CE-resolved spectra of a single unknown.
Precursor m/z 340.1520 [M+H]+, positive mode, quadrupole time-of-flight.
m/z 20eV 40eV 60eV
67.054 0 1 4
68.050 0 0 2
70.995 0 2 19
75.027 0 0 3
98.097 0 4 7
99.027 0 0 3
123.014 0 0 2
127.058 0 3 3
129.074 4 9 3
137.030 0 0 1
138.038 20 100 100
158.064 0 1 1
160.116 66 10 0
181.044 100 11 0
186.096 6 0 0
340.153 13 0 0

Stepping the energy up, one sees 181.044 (C8H9N2OS+) lose its lead to 138.038 (C7H8NS+).
Empirical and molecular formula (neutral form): C16H25N3OS2
Top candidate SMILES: CCSC1CCC(N(C)C(=O)NCc2csc(C3CC3)n2)C1
What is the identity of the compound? 1-[(2-cyclopropyl-1,3-thiazol-4-yl)methyl]-3-[3-(ethylsulfanyl)cyclopentyl]-3-methylurea
